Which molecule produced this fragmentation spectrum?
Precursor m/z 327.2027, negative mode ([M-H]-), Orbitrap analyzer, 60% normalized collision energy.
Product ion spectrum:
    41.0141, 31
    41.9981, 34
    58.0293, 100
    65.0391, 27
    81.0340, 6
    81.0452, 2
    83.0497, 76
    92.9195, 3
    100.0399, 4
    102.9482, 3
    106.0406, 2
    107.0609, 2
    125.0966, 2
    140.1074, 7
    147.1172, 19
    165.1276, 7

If [M-H]- is correct, the neutral compound is 327.2027 + 1.0073 = 328.2100 Da.
Of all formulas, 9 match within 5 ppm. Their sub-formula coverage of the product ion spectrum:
C9H29N8O3P -0.1 ppm, 86%
C15H28N4O4 -3.3 ppm, 98%
C13H27F3N4O2 +4.2 ppm, 78%
C11H24N10O2 +4.9 ppm, 98%
Fragments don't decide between C15H28N4O4 and C11H24N10O2 here. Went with C15H28N4O4 (-3.3 ppm, RDBE 4).
Going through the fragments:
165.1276 C11H17O-, loss of C4H10N4O3
140.1074 C8H14NO-, loss of C7H13N3O3
83.0497 C5H7O-, loss of C10H20N4O3
81.0340 C5H5O-, loss of C10H22N4O3
58.0293 C2H4NO-, loss of C13H23N3O3
41.9981 CNO-, loss of C14H27N3O3; cyanate
41.0141 CHN2-, loss of C14H26N2O4
Substructures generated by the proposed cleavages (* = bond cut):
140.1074 *C(NC(C)=O)C(CC)CC
58.0293 *NC(C)=O
Assigned: Peramivir / C15H28N4O4 / C(=O)(O)C1CC(N=C(N)N)C(C(NC(C)=O)C(CC)CC)C1O
Which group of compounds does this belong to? Carboxylic acids and derivatives / Amino acids, peptides, and analogues
